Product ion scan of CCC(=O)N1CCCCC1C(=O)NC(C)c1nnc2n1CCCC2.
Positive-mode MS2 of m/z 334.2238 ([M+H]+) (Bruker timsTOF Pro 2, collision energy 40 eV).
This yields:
84.081 / 100 [C5H10N+]; 124.088 / 18 [C6H10N3+]; 140.108 / 52 [C8H14NO+]; 150.103 / 20 [C8H12N3+]; 167.129 / 25 [C8H15N4+]; 168.103 / 11 [C9H14NO2+]; 278.199 / 3 [C14H24N5O+]
Ion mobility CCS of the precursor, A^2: 179.7
